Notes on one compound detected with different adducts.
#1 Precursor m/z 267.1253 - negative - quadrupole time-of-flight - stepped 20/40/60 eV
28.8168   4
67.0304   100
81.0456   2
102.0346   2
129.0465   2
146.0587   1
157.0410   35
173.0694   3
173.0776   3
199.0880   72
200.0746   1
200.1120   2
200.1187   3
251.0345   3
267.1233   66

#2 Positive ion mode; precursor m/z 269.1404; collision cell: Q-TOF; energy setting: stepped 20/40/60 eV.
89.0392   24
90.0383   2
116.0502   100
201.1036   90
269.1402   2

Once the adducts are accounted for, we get 268.1326 from 267.1253 as [M-H]-; 268.1331 from 269.1404 as [M+H]+.
{"formula": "C15H16N4O", "fragments": "from the [M-H]- precursor, 199.0880 C12H11N2O-; 157.0410 C9H5N2O-; 67.0304 C3H3N2-", "smiles": "N#Cc1ccc(CNC(=O)CCCn2ccnc2)cc1"}
